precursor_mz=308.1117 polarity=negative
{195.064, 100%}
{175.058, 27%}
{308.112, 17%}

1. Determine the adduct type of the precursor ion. [M-H]-
2. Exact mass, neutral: 309.1188
3. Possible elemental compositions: C11H21ClFN5S (-0.1 ppm), C13H18F3NO4 (+0.6 ppm), C12H16FN7S (+5.8 ppm), C19H16FNO2 (+8.0 ppm), C9H14F3N7O2 (+9.3 ppm); 32 CHNOPSFCl formulas within 10 ppm
4. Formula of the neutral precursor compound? C13H18F3NO4
5. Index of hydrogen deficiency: 4
6. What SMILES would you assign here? O=C(O)C1COCCN1C(=O)C1CCCC(C(F)(F)F)C1
7. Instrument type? Bruker timsTOF Pro 2
8. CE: 20/40/60 eV combined
9. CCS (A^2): 167.2
